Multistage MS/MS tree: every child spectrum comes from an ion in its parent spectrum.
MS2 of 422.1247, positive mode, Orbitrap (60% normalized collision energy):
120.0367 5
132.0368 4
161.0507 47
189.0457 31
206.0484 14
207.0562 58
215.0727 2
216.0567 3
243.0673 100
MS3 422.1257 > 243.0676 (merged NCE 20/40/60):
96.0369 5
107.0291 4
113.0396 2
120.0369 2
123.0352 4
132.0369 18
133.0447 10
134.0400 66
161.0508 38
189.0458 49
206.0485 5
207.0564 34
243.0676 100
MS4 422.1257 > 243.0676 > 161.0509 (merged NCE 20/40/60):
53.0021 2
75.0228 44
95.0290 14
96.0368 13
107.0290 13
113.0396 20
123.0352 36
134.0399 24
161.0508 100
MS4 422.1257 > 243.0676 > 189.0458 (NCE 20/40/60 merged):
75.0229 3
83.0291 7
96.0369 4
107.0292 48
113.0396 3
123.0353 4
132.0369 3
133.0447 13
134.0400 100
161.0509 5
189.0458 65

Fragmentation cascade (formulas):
C21H17FN5O4+ -(C9H9NO3)-> C12H8FN4O+ -(C2H2N2)-> C10H6FN2O+
ADDUCT	[M+H]+
FORMULA	C21H16FN5O4
SMILES	O=C(Cn1ncn2nc(-c3ccc(F)cc3)cc2c1=O)Nc1ccc2c(c1)OCCO2
